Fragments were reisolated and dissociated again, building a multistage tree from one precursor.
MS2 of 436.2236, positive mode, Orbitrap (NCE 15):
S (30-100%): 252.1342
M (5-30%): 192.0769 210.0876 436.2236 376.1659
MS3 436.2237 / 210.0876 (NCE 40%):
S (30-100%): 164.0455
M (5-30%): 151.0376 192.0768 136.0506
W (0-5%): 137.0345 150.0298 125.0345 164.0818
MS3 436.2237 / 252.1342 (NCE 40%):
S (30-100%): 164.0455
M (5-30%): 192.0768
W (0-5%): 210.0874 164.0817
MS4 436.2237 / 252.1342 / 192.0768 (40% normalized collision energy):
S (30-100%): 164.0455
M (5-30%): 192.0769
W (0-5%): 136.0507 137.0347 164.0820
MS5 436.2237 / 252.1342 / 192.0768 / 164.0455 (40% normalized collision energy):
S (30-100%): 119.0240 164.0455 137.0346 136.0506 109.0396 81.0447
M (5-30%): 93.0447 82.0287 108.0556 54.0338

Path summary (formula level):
C25H30N3O4+, minus C16H18O gives C9H12N3O3+
C25H30N3O4+, minus C13H12O gives C12H18N3O3+, minus C3H8O gives C9H10N3O2+, minus C2H4 gives C7H6N3O2+
Question: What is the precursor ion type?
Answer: [M+H]+
Question: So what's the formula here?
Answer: C25H29N3O4
Question: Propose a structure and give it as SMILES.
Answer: C12=C(C(=O)N(CCCOC(C)C)C1)C(c1ccc(OCc3ccccc3)cc1)NC(=O)N2
